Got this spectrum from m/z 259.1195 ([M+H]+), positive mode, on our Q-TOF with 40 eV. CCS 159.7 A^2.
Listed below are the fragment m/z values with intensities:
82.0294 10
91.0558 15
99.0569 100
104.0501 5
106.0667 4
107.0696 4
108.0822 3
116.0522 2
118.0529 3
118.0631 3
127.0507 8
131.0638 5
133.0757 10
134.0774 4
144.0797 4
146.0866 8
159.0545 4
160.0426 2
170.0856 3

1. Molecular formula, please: C13H14N4O2
2. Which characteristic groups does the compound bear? urea; benzene ring
3. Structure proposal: Cc1ccc(-c2noc(C3(NC(N)=O)CC3)n2)cc1
4. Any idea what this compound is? {1-[3-(4-methylphenyl)-1,2,4-oxadiazol-5-yl]cyclopropyl}urea
